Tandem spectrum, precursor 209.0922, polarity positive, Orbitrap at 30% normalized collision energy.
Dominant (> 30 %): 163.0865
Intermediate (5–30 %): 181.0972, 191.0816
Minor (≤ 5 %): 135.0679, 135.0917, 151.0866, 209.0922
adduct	[M+H]+
precursor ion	C10H13N2O3+
fragments	191.0816 C10H11N2O2+; 181.0972 C9H13N2O2+; 163.0865 C9H11N2O+
formula	C10H12N2O3
smiles	O=C(O)Cn1ncc2c(c1=O)CCCC2
